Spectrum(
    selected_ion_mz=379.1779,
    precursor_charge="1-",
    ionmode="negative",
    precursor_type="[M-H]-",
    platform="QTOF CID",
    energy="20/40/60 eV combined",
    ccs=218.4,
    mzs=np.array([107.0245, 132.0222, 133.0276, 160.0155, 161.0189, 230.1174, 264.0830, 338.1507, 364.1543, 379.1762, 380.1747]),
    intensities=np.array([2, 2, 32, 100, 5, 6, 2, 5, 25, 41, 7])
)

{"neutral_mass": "380.1848", "precursor_ion": "C21H23N4O3-", "fragments": "364.1543 C20H20N4O3-; 230.1174 C14H16NO2-; 160.0155 C7H2N3O2-", "neutral_losses": "CH3 (a methyl radical) to 364.1543", "formula": "C21H24N4O3", "rdbe": "12", "groups": "amide; benzene ring; pyridine", "smiles": "Cc1ccccc1C(=O)NC(CC(C)C)C(=O)Nc1cnc2onc(C)c2c1"}
